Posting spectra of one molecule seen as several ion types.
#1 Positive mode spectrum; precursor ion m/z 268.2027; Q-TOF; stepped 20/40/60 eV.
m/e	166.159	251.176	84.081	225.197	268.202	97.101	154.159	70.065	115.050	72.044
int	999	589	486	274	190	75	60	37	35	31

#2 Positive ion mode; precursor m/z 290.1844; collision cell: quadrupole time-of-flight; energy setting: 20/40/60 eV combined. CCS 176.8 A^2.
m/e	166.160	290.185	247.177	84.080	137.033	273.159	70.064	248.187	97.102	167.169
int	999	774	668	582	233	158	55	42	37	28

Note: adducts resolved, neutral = 267.1954 from 268.2027 as [M+H]+, 267.1952 from 290.1844 as [M+Na]+.
Proposed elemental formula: C14H25N3O2. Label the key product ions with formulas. from the [M+H]+ precursor, 251.176 C14H23N2O2+; 225.197 C13H25N2O+; 166.159 C11H20N+; 97.101 C7H13+; 84.081 C5H10N+. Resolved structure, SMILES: C=CCN(CCC(=O)NC(N)=O)CC1CCCCC1.
